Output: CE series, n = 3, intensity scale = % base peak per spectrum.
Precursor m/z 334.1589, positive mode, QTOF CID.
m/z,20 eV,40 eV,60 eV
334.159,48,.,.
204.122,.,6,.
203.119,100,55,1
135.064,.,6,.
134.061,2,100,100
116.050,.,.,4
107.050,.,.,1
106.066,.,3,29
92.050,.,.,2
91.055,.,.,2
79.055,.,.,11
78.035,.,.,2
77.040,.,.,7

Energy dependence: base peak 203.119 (C12H15N2O+) at low CE -> 134.061 (C8H8NO+) at high CE.
1. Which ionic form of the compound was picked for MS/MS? [M+H]+
2. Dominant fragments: 203.119 C12H15N2O+, 134.061 C8H8NO+, 106.066 C7H8N+, 79.055 C6H7+
3. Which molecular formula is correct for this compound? C17H23N3O2S
4. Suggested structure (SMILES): NC(=O)c1cccc(CN2CCCC2C(=O)N2CCSCC2)c1
